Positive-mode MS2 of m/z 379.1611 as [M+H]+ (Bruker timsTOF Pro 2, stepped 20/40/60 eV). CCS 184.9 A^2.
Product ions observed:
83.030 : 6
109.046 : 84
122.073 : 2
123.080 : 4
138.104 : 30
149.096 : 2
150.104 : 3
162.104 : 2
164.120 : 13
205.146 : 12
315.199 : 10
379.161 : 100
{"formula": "C18H23FN4O2S", "smiles": "CC(C)c1ccnc(N2CCN(S(=O)(=O)Cc3cccc(F)c3)CC2)n1"}
